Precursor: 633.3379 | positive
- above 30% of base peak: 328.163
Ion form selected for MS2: [2M+Na]+
Which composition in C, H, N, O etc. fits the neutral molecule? C16H23N3O3
Interpreted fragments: 328.163 C16H23N3NaO3+
DBE: 7
MS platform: Bruker timsTOF Pro 2
Energy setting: 20/40/60 eV combined
CCS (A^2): 250.8
